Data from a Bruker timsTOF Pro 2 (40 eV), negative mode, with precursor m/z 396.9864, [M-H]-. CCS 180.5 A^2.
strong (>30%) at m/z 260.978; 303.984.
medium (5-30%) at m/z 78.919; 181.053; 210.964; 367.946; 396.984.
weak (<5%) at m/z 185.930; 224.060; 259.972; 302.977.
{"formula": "C15H15BrN2O4S", "smiles": "C(N)(=O)c1ccccc1NS(=O)(=O)c1ccc(Br)c(OCC)c1"}
